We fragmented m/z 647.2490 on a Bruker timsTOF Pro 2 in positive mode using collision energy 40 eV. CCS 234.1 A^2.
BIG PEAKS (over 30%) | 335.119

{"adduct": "[2M+Na]+", "formula": "C15H18F2N2O3"}
